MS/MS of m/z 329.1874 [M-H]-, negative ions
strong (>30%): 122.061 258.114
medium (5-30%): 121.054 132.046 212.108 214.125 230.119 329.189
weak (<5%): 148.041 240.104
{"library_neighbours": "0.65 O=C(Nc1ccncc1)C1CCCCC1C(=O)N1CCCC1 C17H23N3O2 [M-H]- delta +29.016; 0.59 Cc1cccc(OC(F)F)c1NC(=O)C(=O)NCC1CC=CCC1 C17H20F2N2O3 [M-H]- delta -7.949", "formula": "C19H26N2O3", "smiles": "Cc1ccc(O)c(NC(=O)C2CCCCC2C(=O)N2CCCC2)c1", "instrument": "Bruker timsTOF Pro 2", "collision_energy": "20/40/60 eV combined", "ccs": "180.6"}
